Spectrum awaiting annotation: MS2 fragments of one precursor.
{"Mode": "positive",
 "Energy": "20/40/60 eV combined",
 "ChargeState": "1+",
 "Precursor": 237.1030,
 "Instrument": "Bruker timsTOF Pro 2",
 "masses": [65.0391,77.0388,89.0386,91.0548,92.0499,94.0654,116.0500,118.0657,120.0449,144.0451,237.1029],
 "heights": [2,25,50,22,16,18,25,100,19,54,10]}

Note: [M+H]+ assumed; M = 237.1030 - 1.0073 = 236.0957 Da.
12 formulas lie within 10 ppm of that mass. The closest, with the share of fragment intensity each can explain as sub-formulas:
C12H13FN2O2 -1.6 ppm, 100%
C7H14ClFN6 +2.0 ppm, 60%
C15H12N2O +3.2 ppm, 100%
C13H17O2P -3.8 ppm, 30%
C8H9FN8 +9.8 ppm, 78%
Rather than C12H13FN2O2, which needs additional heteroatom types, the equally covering C15H12N2O is selected (+3.2 ppm, RDBE 11).
Fragment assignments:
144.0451 C9H6NO+, loss of C6H7N
120.0449 C7H6NO+, loss of C8H7N
118.0657 C8H8N+, loss of C7H5NO
116.0500 C8H6N+, loss of C7H7NO
77.0388 C6H5+, loss of C9H8N2O; phenyl
Substructure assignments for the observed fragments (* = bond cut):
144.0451 *C(=O)c1cc2ccccc2[nH]1
120.0449 *C(=O)Nc1ccccc1
118.0657 *c1cc2ccccc2[nH]1
116.0500 *c1cc2ccccc2[nH]1
The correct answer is N-Phenyl-1H-indole-2-carboxamide, C15H12N2O, SMILES O=C(Nc1ccccc1)c1cc2ccccc2[nH]1.
